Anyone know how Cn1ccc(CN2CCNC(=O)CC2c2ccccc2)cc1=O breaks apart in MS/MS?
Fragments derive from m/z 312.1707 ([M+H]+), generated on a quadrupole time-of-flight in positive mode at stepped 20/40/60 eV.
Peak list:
ms2 = [
    (77.0387, 13, "C6H5+"),
    (94.0651, 67, "C6H8N+"),
    (103.0544, 54, "C8H7+"),
    (110.0600, 14, "C6H8NO+"),
    (122.0602, 15, "C7H8NO+"),
    (123.0670, 17, "C7H9NO+"),
    (131.0495, 75, "C9H7O+"),
    (149.0717, 6, "C8H9N2O+"),
    (165.1023, 21, "C9H13N2O+"),
    (174.0919, 100, "C11H12NO+"),
    (182.1295, 18, "C9H16N3O+"),
    (208.1086, 22, "C10H14N3O2+"),
    (227.1186, 8, "C14H15N2O+"),
    (270.1604, 10, "C16H20N3O+"),
    (295.1439, 33, "C18H19N2O2+"),
    (312.1710, 75, "C18H22N3O2+")
]
